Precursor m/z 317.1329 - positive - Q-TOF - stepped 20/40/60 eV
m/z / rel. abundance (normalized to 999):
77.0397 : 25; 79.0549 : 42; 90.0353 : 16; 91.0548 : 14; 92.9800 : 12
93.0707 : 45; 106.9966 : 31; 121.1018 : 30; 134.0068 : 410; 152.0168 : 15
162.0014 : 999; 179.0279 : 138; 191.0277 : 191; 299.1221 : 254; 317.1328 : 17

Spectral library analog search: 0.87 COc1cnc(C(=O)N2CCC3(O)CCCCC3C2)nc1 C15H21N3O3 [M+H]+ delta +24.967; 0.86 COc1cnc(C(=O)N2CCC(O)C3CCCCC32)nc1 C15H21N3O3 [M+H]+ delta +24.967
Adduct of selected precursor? [M+H]+
Which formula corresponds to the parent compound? C17H20N2O2S
Assigned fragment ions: 299.1221 C17H19N2OS+; 191.0277 C9H7N2OS+; 179.0279 C8H7N2OS+; 162.0014 C8H4NOS+; 134.0068 C7H4NS+; 93.0707 C7H9+; 79.0549 C6H7+
Precursor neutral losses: H2O (water) to 299.1221
Peaks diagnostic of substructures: 77.0397 = phenyl
In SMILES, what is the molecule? O=C(c1cccc2scnc12)N1CCC(O)(C2CCC2)CC1
